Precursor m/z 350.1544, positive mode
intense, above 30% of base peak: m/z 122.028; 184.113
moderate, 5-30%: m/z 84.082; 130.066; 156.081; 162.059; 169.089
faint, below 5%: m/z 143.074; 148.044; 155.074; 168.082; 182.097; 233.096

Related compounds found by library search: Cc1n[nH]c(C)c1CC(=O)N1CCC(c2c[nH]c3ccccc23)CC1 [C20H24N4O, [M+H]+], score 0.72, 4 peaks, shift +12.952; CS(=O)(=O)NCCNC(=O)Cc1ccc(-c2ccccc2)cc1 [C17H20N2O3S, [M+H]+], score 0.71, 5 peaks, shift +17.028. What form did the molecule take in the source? [M+H]+. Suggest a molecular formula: C17H23N3O3S. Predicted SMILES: CN(CC(=O)N1CCCCC1c1cc2ccccc2[nH]1)S(C)(=O)=O. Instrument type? Bruker timsTOF Pro 2. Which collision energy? 40 eV. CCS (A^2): 176.1.
